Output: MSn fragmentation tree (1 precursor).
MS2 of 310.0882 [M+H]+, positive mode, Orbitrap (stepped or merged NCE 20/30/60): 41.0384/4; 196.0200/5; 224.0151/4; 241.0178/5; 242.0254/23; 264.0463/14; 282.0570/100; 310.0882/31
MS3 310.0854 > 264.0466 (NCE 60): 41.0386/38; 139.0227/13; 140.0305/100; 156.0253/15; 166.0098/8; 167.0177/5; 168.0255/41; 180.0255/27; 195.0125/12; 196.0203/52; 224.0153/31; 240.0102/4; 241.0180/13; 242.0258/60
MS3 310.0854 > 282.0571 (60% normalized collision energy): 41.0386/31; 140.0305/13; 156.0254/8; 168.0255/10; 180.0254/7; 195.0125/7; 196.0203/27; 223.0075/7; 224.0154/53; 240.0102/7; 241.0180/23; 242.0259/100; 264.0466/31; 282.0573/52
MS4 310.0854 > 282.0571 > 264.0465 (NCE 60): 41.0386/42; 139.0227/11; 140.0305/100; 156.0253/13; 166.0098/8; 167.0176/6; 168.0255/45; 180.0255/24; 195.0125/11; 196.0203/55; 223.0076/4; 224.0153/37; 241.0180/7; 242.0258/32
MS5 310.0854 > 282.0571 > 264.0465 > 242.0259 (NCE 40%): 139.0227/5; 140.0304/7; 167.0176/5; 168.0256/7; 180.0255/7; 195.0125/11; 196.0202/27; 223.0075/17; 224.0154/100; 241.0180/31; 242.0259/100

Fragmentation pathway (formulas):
C15H14F2NO4+ -(C2H6O)-> C13H8F2NO3+
C15H14F2NO4+ -(C2H4)-> C13H10F2NO4+ -(H2O)-> C13H8F2NO3+ -(FH3)-> C13H5FNO3+
Formula: C15H13F2NO4
Smiles: CCOC(=O)c1cn2c3c(c(F)c(F)cc3c1=O)OCC2C
